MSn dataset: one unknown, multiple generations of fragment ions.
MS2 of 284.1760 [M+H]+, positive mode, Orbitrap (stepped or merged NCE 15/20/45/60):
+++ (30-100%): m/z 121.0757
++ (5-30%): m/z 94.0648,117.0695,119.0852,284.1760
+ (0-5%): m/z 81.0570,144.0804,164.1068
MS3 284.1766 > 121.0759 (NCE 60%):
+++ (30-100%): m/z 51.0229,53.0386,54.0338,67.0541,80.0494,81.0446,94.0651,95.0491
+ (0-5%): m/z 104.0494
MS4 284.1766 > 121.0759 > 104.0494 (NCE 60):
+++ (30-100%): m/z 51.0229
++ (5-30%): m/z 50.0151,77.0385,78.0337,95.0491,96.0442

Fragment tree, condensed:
C17H22N3O+ -(C10H13NO)-> C7H9N2+ -(H3N)-> C7H6N+
Deduce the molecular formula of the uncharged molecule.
C17H21N3O
Give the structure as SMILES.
CCc1cccc(CC(=O)NC2CCCc3cn[nH]c32)c1
